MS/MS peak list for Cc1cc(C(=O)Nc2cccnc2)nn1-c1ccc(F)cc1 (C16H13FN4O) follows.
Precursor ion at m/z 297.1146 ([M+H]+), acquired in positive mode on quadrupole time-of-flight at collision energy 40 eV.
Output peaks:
[96.045, 9]; [121.040, 100] "C6H5N2O+"; [135.048, 19]; [136.055, 13]; [137.052, 11]; [150.072, 20]; [160.046, 14] "C9H5FN2+"; [177.083, 97] "C10H10FN2+"; [203.062, 65] "C11H8FN2O+"
Ion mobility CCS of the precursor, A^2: 176.4
